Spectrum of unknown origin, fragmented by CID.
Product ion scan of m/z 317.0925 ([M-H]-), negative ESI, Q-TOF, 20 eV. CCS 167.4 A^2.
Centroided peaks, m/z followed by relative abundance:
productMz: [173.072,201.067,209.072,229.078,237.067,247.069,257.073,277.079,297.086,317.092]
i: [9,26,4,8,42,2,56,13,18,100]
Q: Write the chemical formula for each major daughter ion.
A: 297.086 C14H12F3N2O2-; 277.079 C14H11F2N2O2-; 257.073 C14H10FN2O2-; 229.078 C13H10FN2O-; 201.067 C11H9N2O2-; 173.072 C10H9N2O-
Q: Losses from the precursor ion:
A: FH (hydrogen fluoride) to 297.086
Q: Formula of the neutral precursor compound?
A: C14H14F4N2O2
Q: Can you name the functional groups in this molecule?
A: benzene ring; pyrimidine
Q: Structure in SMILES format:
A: CCc1ccc2nc(COCC(F)(F)C(F)F)[nH]c(=O)c2c1
